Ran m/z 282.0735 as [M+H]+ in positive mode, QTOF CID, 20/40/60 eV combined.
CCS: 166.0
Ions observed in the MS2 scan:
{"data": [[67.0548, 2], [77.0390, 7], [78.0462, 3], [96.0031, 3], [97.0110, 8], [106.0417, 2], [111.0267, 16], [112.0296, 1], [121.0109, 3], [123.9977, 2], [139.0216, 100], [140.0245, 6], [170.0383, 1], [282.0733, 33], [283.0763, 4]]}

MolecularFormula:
C12H15N3OS2
Key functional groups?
amide; thiophene
Deduced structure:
CCc1ccsc1C(=O)Nc1nnc(C(C)C)s1
